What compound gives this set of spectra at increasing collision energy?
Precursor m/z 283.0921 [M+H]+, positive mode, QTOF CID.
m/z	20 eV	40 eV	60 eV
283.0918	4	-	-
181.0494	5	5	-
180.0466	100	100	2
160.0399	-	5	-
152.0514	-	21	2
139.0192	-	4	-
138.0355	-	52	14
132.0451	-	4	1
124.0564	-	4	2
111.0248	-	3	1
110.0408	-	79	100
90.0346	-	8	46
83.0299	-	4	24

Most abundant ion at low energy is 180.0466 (C9H7FNO2+); at high energy it is 110.0408 (C6H5FN+).
fragments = 180.0466 C9H7FNO2+, 152.0514 C8H7FNO+, 138.0355 C7H5FNO+, 110.0408 C6H5FN+
formula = C13H15FN2O2S
smiles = CC(=O)Nc1cc(C(=O)N2CCSCC2)ccc1F
